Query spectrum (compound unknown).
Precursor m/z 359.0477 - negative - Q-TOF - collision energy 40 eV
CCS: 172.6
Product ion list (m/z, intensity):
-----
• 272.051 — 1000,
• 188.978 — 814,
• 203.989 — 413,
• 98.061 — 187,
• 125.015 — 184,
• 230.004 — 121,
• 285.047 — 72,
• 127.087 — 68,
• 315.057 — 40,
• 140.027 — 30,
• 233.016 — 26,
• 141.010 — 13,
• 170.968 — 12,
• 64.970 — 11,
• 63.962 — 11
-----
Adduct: [M-H]-
Formula: C14H17ClN2O5S
Groups: carboxylic acid; amide; sulfonamide; benzene ring; piperidine; aryl chloride
Smiles: Cc1c(Cl)cc(C(=O)O)cc1S(=O)(=O)N1CCCC(C(N)=O)C1
